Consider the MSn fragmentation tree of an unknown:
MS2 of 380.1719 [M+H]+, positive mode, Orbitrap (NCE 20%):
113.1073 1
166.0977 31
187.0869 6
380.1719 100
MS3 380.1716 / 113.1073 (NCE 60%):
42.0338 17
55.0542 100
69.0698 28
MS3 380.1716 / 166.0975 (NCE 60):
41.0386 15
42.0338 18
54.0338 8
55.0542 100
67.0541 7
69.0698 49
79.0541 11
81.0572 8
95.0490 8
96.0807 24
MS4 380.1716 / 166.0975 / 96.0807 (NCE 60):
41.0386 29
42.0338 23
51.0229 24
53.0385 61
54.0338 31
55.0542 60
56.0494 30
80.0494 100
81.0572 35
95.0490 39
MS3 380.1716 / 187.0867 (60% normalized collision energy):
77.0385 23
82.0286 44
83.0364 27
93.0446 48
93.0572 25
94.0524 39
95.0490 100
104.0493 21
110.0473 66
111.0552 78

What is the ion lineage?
C20H22N5O3+, minus C12H10N2O2 gives C8H12N3O+
C20H22N5O3+, minus C9H11N3O2 gives C11H11N2O+
{"formula": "C20H21N5O3", "smiles": "O=C(Cn1nc2n(c1=O)CCCCC2)Nc1cnccc1Oc1ccccc1"}
